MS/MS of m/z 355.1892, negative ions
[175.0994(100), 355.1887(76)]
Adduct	[M-H]-
Formula	C18H24N6O2
Fragments	175.0994 C9H11N4-
Smiles	C(CC)c1noc(CCCC(=O)Nc2ccc3nnc(C(C)C)n3c2)n1
Name	N-[3-(propan-2-yl)-[1,2,4]triazolo[4,3-a]pyridin-6-yl]-4-(3-propyl-1,2,4-oxadiazol-5-yl)butanamide
Instrument	Bruker timsTOF Pro 2
Collision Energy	20/40/60 eV combined
Ccs	201.3
